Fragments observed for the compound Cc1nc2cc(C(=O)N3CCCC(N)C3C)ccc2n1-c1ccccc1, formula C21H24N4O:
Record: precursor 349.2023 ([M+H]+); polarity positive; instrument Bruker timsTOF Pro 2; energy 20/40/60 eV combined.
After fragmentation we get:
104.050 / 34 (C7H6N+)
139.055 / 27
140.051 / 26
166.066 / 200
167.073 / 146
192.069 / 20 (C13H8N2+)
207.092 / 191 (C14H11N2+)
235.088 / 1000 (C15H11N2O+)
332.176 / 25 (C21H22N3O+)
349.203 / 249 (C21H25N4O+)
